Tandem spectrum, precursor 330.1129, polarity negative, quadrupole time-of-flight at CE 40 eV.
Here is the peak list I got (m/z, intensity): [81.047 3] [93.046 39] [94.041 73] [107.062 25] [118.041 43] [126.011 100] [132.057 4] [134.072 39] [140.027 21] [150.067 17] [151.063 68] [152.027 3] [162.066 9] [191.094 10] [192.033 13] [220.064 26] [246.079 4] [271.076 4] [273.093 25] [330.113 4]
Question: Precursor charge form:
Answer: [M-H]-
Question: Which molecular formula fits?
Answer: C16H18ClN5O
Question: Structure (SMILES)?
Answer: CNC(=O)c1ccc(NC2CCN(c3ccc(Cl)cc3)C2)nn1
Question: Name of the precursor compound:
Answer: 6-{[1-(4-chlorophenyl)pyrrolidin-3-yl]amino}-N-methylpyridazine-3-carboxamide
